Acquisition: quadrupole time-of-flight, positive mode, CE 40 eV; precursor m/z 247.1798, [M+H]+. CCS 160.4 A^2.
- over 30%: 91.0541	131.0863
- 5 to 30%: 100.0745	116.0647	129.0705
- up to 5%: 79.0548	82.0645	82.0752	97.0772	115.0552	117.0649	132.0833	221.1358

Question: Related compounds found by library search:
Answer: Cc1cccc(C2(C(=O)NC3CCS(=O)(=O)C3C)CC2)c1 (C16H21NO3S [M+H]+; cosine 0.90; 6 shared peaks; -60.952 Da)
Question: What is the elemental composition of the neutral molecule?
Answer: C15H22N2O
Question: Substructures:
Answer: amide, secondary amine, benzene ring
Question: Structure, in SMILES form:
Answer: Cc1ccc2c(c1)C(NCC(C)(C)C(N)=O)CC2
